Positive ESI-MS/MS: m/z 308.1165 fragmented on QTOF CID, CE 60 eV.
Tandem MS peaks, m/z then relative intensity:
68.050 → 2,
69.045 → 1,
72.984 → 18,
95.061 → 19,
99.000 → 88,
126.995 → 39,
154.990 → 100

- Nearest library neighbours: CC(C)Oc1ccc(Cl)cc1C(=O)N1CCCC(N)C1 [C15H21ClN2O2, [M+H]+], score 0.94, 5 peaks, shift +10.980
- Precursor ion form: [M+H]+
- Monoisotopic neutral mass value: 307.1088
- From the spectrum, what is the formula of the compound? C15H18ClN3O2
- Ion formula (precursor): C15H19ClN3O2+
- MS2 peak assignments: 154.990 C7H4ClO2+, 126.995 C6H4ClO+, 99.000 C5H4Cl+, 95.061 C5H7N2+
- Propose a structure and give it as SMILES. CC(C)Oc1ccc(C(=O)NC(C)c2cc[nH]n2)c(Cl)c1
